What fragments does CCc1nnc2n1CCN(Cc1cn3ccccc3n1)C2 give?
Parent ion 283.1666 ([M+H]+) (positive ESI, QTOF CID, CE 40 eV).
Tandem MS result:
78.034:4
97.063:3 <C4H7N3+>
105.045:19 <C6H5N2+>
124.075:2 <C5H8N4+>
124.088:5 <C6H10N3+>
125.095:3 <C6H11N3+>
131.061:100 <C8H7N2+>
133.077:13 <C8H9N2+>
137.083:13 <C6H9N4+>
145.077:3 <C9H9N2+>
151.099:14 <C7H11N4+>
152.106:32 <C7H12N4+>
